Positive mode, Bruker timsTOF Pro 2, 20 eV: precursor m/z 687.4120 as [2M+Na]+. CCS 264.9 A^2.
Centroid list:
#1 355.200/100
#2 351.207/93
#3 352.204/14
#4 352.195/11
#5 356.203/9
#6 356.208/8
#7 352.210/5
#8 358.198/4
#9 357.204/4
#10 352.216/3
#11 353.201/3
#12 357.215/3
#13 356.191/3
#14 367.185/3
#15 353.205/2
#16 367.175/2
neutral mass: 332.2100
formula: C19H28N2O3
